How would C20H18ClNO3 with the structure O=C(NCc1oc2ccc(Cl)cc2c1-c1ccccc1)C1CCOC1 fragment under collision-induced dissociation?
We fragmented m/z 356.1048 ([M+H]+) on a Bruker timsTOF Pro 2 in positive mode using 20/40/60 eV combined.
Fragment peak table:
(178.078 100) "C14H10+"; (241.042 88) "C15H10ClO+"; (206.073 16) "C12H13ClN+"; (213.047 12) "C14H10Cl+"; (205.066 11) "C15H9O+"; (128.071 9) "C6H10NO2+"; (177.071 6) "C14H9+"; (99.045 4) "C5H7O2+"; (176.063 3) "C14H8+"; (212.040 2) "C14H9Cl+"
